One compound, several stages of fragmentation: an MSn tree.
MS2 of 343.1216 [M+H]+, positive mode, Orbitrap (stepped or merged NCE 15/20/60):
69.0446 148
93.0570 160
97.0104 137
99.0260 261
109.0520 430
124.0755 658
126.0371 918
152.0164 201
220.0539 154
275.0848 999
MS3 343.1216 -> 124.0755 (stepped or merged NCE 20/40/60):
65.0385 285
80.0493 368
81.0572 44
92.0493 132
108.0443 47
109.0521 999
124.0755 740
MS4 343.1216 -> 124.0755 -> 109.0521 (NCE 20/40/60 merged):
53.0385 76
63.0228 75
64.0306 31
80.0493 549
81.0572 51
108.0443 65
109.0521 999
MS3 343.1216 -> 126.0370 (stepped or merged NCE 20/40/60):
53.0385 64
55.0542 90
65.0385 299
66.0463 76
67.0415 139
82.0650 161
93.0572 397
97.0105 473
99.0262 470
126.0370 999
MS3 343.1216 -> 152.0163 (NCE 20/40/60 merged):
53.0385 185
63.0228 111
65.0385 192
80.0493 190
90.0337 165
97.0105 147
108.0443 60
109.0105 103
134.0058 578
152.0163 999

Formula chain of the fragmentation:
C17H19N4O2S+ -(C10H9N3OS)-> C7H10NO+ -(CH3)-> C6H7NO+
C17H19N4O2S+ -(C11H11N3O2)-> C6H8NS+
C17H19N4O2S+ -(C10H13N3O)-> C7H6NOS+
Formula: C17H18N4O2S. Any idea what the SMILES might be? COc1ccccc1NC(=O)NCC(c1cccs1)n1cccn1.
